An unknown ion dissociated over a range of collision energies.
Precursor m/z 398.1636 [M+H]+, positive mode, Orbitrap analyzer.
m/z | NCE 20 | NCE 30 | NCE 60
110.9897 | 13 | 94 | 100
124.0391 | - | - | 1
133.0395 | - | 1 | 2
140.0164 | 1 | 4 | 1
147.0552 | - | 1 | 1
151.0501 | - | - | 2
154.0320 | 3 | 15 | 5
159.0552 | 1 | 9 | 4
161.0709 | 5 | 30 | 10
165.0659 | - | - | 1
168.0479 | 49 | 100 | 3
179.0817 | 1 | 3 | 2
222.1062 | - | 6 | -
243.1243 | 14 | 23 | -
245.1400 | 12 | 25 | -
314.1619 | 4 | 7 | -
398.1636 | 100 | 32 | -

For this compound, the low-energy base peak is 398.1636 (C20H24N5O2S+) and the high-energy base peak is 110.9897 (C5H3OS+).
{"formula": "C20H23N5O2S", "smiles": "CCCc1noc(-c2cccnc2N2CCCN(C(=O)c3cccs3)CC2)n1", "name": "1-[3-(3-PROPYL-1,2,4-OXADIAZOL-5-YL)PYRIDIN-2-YL]-4-(THIOPHENE-2-CARBONYL)-1,4-DIAZEPANE"}
